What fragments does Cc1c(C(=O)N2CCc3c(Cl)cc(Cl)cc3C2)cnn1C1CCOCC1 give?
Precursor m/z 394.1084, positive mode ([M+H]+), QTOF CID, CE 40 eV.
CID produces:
109.0400 100 / 310.0509 43 / 193.0977 35 / 227.9978 18 / 184.9931 13 / 322.0513 12 / 193.0297 10 / 121.0405 8
Ion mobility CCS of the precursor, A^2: 198.0
